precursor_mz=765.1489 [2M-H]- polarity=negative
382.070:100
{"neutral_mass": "383.0774", "formula": "C16H18FN3O3S2", "instrument": "Bruker timsTOF Pro 2", "collision_energy": "20 eV", "ccs": "264.9"}
